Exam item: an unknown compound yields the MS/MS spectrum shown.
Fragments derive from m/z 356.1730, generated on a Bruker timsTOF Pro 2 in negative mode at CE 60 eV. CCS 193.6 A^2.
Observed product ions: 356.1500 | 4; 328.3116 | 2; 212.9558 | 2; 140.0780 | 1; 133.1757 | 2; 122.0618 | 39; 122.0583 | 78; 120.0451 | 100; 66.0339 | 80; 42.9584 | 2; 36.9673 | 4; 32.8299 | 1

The [M-H]- assignment implies a neutral mass of 356.1730 + 1.0073 = 357.1803 Da.
Accurate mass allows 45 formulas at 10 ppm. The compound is C18H23N5O3 (+0.5 ppm, 10 rings plus double bonds).
Here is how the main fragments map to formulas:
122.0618 C7H8NO-, loss of C11H14N4O2
120.0451 C7H6NO-, loss of C11H16N4O2
66.0339 C4H4N-, loss of C14H18N4O3
Substructures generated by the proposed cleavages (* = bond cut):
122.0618 *c1noc2c1CCCC2
120.0451 *c1noc2c1CCCC2
Confirmed: n1oc2c(c1C(=O)N1CC(OC)CC1c1nc(C3CC3)n[nH]1)CCCC2 (C18H23N5O3).
